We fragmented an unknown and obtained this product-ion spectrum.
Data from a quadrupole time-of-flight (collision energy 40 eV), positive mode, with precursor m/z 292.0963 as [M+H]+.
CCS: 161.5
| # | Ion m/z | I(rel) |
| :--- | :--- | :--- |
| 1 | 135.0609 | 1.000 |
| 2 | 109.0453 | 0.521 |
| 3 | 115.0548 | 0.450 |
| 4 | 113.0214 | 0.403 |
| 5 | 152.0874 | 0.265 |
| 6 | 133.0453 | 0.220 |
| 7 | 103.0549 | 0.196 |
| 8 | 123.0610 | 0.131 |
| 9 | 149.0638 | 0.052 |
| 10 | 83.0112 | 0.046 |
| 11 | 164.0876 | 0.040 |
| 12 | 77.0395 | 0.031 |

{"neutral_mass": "291.0882", "fragments": "135.0609 C9H8F+; 115.0548 C9H7+; 109.0453 C7H6F+", "formula": "C13H13F4NO2", "rdbe": "6", "smiles": "O=C(COCC(F)(F)F)NC1CC1c1ccc(F)cc1"}
